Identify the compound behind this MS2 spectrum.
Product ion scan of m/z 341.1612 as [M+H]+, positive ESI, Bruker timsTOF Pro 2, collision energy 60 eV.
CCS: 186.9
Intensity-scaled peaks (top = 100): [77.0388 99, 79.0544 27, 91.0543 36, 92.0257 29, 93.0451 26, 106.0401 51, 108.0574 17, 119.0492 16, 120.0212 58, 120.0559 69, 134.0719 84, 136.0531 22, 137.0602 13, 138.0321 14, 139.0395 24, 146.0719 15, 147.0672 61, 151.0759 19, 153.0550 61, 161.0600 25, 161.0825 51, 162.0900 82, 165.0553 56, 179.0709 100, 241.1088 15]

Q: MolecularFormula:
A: C18H20N4O3
Q: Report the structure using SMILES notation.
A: COc1cc(CNc2cnc3c(c2)c(C)nn3C)cc2c1OCCO2
